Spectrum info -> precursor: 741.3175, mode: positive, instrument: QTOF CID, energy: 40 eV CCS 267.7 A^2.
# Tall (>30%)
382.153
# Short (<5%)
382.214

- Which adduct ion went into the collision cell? [2M+Na]+
- exact_mass_neutral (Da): 359.1634
- Provide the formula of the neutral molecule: C22H21N3O2
- How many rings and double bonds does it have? 14
